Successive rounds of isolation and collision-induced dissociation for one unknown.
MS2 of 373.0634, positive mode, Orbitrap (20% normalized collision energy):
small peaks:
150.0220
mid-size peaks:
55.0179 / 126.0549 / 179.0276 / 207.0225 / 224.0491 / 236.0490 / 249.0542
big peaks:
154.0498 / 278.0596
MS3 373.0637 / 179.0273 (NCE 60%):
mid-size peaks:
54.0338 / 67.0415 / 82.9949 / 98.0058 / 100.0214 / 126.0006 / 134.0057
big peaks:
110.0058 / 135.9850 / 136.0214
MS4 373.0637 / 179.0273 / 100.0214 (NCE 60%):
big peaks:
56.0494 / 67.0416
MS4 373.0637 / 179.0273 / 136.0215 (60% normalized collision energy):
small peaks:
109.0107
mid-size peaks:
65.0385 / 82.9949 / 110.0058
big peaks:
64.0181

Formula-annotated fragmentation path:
C13H17N4O5S2+, minus C5H10N2O4S gives C8H7N2OS+, minus CHNO gives C7H6NS+
- Adduct: [M+H]+
- Suggest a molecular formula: C13H16N4O5S2
- SMILES: CS(=O)(=O)NC(=O)CCNC(=O)CCc1nc(-c2ccsc2)no1
